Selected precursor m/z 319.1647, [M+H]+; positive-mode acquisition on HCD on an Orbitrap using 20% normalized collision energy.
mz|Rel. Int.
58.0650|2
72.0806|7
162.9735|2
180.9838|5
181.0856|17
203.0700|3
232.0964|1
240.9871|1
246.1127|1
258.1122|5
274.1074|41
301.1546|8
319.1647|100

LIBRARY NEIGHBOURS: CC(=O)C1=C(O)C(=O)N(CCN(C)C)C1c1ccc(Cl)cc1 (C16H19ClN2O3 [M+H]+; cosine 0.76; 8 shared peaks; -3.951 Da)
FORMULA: C17H22N2O4
FRAGMENTS: 301.1546 C17H21N2O3+; 274.1074 C15H16NO4+; 72.0806 C4H10N+
SMILES: COc1ccccc1C1C(C(C)=O)=C(O)C(=O)N1CCN(C)C
